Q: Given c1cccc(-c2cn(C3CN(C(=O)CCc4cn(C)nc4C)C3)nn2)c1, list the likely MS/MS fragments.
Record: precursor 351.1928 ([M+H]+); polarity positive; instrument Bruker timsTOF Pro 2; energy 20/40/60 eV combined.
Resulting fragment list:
dominant [30-100%]:
109.0766,151.0873,323.1876,351.1933
intermediate [5-30%]:
83.0736,97.0763,123.0922,124.0995,144.0812,156.0814,173.1079,211.1239,251.1189,253.1344,282.1610
minor [0-5%]:
185.1082
Collision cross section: 179.6
